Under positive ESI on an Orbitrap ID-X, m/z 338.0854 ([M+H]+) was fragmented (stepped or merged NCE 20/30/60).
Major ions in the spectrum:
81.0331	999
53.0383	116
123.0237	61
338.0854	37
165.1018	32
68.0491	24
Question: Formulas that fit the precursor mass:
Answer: C13H21Cl2N3OS (-0.3 ppm), C16H16FNO4S (-0.8 ppm), C11H17ClFN5O2S (+1.7 ppm), C9H13F2N7O3S (+3.7 ppm), C17H12FN5S (-4.8 ppm); 44 CHNOPSFCl formulas within 5 ppm
Question: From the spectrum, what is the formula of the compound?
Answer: C16H16FNO4S
Question: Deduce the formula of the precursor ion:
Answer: C16H17FNO4S+
Question: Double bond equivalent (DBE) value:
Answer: 9
Question: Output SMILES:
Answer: O=C(c1cccc(F)c1)N1CCC(S(=O)(=O)Cc2ccco2)C1
